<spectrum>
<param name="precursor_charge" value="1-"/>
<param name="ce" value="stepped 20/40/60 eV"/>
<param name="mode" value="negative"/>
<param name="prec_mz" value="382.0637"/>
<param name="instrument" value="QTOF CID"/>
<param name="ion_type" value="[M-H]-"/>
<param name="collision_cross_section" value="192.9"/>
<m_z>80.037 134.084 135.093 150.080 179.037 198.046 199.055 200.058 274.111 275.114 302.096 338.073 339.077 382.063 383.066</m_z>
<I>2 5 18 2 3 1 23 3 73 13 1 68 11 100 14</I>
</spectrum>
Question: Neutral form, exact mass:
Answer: 383.0707
Question: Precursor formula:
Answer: C16H17ClN3O4S-
Question: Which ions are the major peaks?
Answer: 338.073 C15H17ClN3O2S-, 199.055 C8H11N2O2S-, 135.093 C8H11N2-
Question: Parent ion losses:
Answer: CO2 (carbon dioxide) to 338.073
Question: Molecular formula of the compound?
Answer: C16H18ClN3O4S
Question: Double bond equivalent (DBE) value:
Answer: 9
Question: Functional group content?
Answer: carboxylic acid, aniline nitrogen, sulfonamide, benzene ring, imidazole, aryl chloride
Question: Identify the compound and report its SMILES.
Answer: CC1CCCc2nc(S(=O)(=O)N(C)c3cc(Cl)ccc3C(=O)O)cn21
